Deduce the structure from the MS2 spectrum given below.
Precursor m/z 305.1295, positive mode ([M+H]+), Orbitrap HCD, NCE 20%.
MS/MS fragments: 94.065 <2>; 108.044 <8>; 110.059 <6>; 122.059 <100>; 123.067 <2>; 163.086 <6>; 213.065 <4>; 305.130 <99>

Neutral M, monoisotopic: 304.1223
Molecular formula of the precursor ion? C16H18FN2O3+
Anyone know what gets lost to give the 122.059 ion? C9H10FNO2
Deduce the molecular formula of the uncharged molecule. C16H17FN2O3
Substructure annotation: amide, methoxy, benzene ring, pyridine, aryl fluoride
Elucidated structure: COc1ncccc1CN(C)C(=O)COc1ccc(F)cc1
Which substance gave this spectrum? 2-(4-FLUOROPHENOXY)-N-[(2-METHOXYPYRIDIN-3-YL)METHYL]-N-METHYLACETAMIDE
